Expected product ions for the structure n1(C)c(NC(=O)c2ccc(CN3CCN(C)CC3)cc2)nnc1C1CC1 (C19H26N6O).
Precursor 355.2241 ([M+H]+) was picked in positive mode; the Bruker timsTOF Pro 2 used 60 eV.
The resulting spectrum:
#Mass|I
77.0393|94
82.0399|45
82.0654|79
83.0247|39
90.0470|88
91.0550|274
103.0550|61
104.0515|280
105.0710|49
116.0502|218
118.0413|39
118.0653|38
122.0723|39
123.0683|99
131.0625|81
145.0767|177
165.0774|459
171.0925|76
227.1299|999
254.1176|65
